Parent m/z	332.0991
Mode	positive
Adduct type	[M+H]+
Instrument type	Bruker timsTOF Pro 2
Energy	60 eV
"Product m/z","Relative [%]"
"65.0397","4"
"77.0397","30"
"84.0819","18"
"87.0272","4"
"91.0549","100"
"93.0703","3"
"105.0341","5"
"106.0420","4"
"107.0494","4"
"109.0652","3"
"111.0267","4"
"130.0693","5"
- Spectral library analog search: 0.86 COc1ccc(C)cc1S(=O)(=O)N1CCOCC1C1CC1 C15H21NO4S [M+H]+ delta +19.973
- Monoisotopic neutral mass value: 331.0912
- What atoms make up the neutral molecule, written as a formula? C14H21NO4S2
- Formula, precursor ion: C14H22NO4S2+
- Label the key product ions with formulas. 130.0693 C6H12NS+; 111.0267 C6H7S+; 105.0341 C7H5O+; 91.0549 C7H7+; 87.0272 C4H7S+; 84.0819 C5H10N+; 77.0397 C6H5+; 65.0397 C5H5+
- Predicted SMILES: O=S(=O)(c1cc(C)ccc1OC)N1CCS(=O)CC(C)C1
